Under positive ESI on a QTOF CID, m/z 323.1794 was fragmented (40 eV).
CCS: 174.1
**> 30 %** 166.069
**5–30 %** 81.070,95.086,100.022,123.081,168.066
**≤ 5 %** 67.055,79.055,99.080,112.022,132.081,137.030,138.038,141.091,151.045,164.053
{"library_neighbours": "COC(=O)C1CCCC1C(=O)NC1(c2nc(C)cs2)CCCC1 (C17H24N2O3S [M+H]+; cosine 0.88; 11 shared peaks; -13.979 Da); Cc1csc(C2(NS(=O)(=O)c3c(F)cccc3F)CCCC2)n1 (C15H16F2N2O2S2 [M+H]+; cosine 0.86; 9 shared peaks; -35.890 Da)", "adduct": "[M+H]+", "candidate_formulas": "C25H22 (-0.1 ppm), C17H26N2O2S (+1.9 ppm), C19H27ClO2 (+6.7 ppm); 29 CHNOPSFCl formulas within 10 ppm", "formula": "C17H26N2O2S", "fragments": "166.069 C9H12NS+, 100.022 C4H6NS+, 81.070 C6H9+", "rdbe": "6", "smiles": "Cc1csc(C2(NC(=O)CCC3CCC(C)O3)CCCC2)n1"}
